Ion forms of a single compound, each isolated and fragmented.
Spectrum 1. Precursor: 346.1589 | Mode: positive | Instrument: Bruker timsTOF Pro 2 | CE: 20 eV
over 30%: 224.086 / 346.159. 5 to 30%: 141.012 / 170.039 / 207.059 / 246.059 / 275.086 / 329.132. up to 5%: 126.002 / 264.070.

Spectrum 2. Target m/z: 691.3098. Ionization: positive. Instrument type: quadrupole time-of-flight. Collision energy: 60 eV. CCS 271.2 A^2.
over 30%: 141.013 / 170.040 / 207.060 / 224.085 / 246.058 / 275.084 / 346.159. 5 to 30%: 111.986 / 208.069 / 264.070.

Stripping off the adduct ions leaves 345.1516 from 346.1589 as [M+H]+; 345.1513 from 691.3098 as [2M+H]+.
Formula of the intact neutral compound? C18H23N3O2S
Annotated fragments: from the [M+H]+ precursor, 329.132 C18H21N2O2S+, 224.086 C10H14N3OS+, 207.059 C10H11N2OS+, 170.039 C6H8N3OS+, 141.012 C5H5N2OS+
Name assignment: 1-{4-[4-(2,5-dimethylphenoxy)piperidine-1-carbonyl]-1,3-thiazol-2-yl}methanamine
Q: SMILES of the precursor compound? Cc1ccc(C)c(OC2CCN(C(=O)c3csc(CN)n3)CC2)c1
